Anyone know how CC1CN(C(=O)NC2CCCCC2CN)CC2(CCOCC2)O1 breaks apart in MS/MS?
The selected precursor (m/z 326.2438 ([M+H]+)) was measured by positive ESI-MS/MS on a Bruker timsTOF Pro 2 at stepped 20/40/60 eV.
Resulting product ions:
172.134 ... 1000
155.118 ... 787
326.245 ... 526
95.086 ... 230
112.112 ... 163
97.065 ... 128
309.218 ... 94
67.054 ... 47
110.097 ... 37
84.045 ... 31
124.113 ... 25
154.123 ... 25
79.054 ... 24
69.070 ... 22
